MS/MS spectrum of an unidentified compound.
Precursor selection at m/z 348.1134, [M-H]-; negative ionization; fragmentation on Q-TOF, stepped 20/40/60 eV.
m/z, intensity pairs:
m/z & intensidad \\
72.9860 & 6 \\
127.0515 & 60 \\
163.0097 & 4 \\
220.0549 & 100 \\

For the [M-H]- case the neutral comes to 348.1134 + 1.0073 = 349.1207 Da.
Entry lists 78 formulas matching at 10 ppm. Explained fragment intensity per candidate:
C15H19N5O3S -0.5 ppm, 100%
C14H21ClFN3O4 +0.6 ppm, 100%
C13H21FN3O5P +1.1 ppm, 100%
C10H20ClN9OS +1.9 ppm, 100%
C10H22F2N3O6P -2.2 ppm, 100%
Candidate C15H19N5O3S preferred (-0.5 ppm, RDBE 9); candidates such as C14H21ClFN3O4 achieve the same coverage only with more heteroatom kinds.
Key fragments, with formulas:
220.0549 C10H10N3OS-, loss of C5H8N2O2
127.0515 C5H7N2O2-, loss of C10H11N3OS
Substructures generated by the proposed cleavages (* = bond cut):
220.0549 *Nc1nnc(Cc2ccc(OC)cc2)s1
127.0515 *C(=O)NCC(=O)NCC
Verdict: CCNC(=O)CNC(=O)Nc1nnc(Cc2ccc(OC)cc2)s1 (formula C15H19N5O3S).
